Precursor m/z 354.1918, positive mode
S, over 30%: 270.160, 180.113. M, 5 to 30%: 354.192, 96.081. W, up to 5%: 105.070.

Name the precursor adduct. [M+H]+. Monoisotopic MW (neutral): 353.1852. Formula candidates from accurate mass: C19H23N5O2 (-1.8 ppm), C18H27NO6 (+1.9 ppm), C10H25FN9O2P (-2.2 ppm), C12H28N5O5P (+4.9 ppm); 18 CHNOPSFCl formulas within 5 ppm. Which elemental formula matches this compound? C19H23N5O2. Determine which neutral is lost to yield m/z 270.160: C3H4N2O. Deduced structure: Cc1ccc(Cc2noc(CN3CCCCC3c3nc(C)no3)n2)cc1. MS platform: Orbitrap ID-X. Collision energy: NCE 15%.
